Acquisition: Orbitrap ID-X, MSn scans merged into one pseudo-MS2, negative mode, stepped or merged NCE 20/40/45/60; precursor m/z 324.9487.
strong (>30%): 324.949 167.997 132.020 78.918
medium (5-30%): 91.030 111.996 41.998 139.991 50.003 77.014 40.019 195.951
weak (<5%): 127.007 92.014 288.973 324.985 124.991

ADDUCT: [M-H]-
FORMULA: C11H8BrClN4O
FRAGMENTS: 167.997 C6H3ClN3O-; 132.020 C6H2N3O-; 78.918 Br-
GROUPS: amide, pyridine, aryl chloride, aryl bromide
SMILES: O=C(NNc1cccc(Cl)n1)c1cncc(Br)c1
